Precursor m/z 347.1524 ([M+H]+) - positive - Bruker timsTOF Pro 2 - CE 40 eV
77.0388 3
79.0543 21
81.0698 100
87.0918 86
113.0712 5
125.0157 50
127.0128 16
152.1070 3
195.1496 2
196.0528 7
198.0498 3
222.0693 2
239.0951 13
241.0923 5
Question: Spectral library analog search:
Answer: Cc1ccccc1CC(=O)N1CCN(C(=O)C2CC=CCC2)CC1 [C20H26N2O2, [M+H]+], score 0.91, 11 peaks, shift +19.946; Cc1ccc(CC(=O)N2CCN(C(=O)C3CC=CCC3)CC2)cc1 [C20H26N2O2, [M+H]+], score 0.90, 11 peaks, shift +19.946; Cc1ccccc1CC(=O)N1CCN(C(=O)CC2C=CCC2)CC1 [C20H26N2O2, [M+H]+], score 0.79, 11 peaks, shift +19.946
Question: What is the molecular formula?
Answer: C19H23ClN2O2
Question: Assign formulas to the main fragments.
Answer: 125.0157 C7H6Cl+, 87.0918 C4H11N2+, 81.0698 C6H9+
Question: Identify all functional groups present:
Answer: amide; benzene ring; piperazine; aryl chloride
Question: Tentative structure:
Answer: O=C(Cc1ccc(Cl)cc1)N1CCN(C(=O)C2CC=CCC2)CC1
